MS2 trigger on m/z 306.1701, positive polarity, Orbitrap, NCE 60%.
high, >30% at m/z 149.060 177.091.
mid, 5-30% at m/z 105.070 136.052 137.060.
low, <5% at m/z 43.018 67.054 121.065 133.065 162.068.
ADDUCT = [M+H]+
NEUTRAL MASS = 305.1627
PRECURSOR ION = C17H24NO4+
FORMULA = C17H23NO4
SMILES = CC(C)(C(=O)NC1CCOCC1)c1ccc2c(c1)OCCO2
